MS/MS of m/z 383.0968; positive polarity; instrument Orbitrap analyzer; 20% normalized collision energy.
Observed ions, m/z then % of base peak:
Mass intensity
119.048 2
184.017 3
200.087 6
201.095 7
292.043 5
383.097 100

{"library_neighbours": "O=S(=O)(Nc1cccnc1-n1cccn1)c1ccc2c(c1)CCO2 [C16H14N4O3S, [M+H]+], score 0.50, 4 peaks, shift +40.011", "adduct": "[M+H]+", "formula": "C19H15FN4O2S", "fragments": "201.095 C13H12FN+, 200.087 C13H11FN+, 184.017 C6H6N3O2S+", "smiles": "O=S(=O)(c1ccc2nncn2c1)N(Cc1ccccc1)c1cccc(F)c1", "name": "N-BENZYL-N-(3-FLUOROPHENYL)-[1,2,4]TRIAZOLO[4,3-A]PYRIDINE-6-SULFONAMIDE"}
